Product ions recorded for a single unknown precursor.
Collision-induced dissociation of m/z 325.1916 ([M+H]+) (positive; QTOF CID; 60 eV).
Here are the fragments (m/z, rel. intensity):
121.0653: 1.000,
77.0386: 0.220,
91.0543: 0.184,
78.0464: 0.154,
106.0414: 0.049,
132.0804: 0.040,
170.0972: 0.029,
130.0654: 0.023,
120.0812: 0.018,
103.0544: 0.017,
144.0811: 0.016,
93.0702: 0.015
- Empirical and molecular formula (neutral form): C20H24N2O2
- Identify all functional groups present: lactam; methoxy; secondary amine; benzene ring
- Molecular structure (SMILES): COc1ccc(CNC(C)c2cccc(N3CCCC3=O)c2)cc1
